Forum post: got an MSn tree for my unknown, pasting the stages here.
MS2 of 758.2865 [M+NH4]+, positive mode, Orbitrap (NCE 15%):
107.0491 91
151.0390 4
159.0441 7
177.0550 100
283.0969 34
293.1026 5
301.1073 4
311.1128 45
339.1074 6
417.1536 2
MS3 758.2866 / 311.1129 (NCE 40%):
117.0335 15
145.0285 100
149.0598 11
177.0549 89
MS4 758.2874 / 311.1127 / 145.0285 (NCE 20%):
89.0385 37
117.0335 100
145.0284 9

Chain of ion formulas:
C34H48NO18+, minus C19H29NO11 gives C15H19O7+, minus C6H14O5 gives C9H5O2+
Composition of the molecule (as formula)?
C34H44O18
Is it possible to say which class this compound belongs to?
Organooxygen compounds / Carbohydrates and carbohydrate conjugates
Molecular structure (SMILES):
COc1cc(C=CC(=O)OC(C)(C)C(OC2OC(CO)C(O)C(O)C2O)C(=O)OCc2ccc(OC3OC(CO)C(O)C(O)C3O)cc2)ccc1O
